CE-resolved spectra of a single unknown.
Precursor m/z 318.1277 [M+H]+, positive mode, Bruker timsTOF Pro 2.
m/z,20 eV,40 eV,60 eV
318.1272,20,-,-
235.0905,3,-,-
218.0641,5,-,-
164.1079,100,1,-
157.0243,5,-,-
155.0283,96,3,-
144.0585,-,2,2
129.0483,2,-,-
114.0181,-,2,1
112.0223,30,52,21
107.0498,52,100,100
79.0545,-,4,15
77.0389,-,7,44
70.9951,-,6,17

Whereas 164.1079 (C10H14NO+) is the most intense fragment under gentle conditions, 107.0498 (C7H7O+) prevails under harsh ones.
fragments	164.1079 C10H14NO+, 155.0283 C6H7N2OS+, 112.0223 C5H6NS+, 107.0498 C7H7O+, 79.0545 C6H7+, 77.0389 C6H5+
formula	C16H19N3O2S
name	1-cyclopropyl-1-[(3-hydroxyphenyl)methyl]-3-[(2-methyl-1,3-thiazol-4-yl)methyl]urea
smiles	Cc1nc(CNC(=O)N(Cc2cccc(O)c2)C2CC2)cs1
